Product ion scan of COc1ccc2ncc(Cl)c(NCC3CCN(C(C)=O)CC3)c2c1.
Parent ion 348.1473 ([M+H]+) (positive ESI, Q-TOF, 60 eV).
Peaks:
(209.048,13), (194.026,14), (166.030,51), (131.061,7), (98.097,100), (69.071,3)
